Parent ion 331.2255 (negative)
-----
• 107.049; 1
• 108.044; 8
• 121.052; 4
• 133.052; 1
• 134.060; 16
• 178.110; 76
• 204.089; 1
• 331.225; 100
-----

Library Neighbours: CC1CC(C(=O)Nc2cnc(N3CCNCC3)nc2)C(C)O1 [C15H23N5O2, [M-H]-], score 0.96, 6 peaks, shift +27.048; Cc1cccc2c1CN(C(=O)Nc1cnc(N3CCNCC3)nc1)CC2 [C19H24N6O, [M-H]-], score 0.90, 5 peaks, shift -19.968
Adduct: [M-H]-
Formula: C17H28N6O
Fragments: 178.110 C8H12N5-; 134.060 C8H8NO-; 121.052 C5H5N4-; 108.044 C6H6NO-
Smiles: CC1(C)C(CNC(=O)Nc2cnc(N3CCNCC3)nc2)C1(C)C
Instrument: Bruker timsTOF Pro 2
Collision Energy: stepped 20/40/60 eV
Ccs: 194.7
